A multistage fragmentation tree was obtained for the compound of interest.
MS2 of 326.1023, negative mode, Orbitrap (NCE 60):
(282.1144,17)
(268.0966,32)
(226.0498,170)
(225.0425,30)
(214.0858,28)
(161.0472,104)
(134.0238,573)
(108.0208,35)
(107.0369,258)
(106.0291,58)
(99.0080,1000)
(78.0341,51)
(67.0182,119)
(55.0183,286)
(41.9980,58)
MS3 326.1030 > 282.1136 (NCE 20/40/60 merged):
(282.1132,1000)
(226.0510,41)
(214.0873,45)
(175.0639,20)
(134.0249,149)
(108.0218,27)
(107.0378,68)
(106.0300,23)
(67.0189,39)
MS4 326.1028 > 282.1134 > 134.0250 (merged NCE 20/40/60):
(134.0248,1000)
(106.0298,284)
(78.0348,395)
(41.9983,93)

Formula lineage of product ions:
C18H16NO5- -(CO2)-> C17H16NO3- -(C10H12O)-> C7H4NO2-
{"adduct": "[M-H]-", "formula": "C18H17NO5", "smiles": "COc1ccccc1Oc1ccc(N2CC(C(=O)O)CC2=O)cc1"}
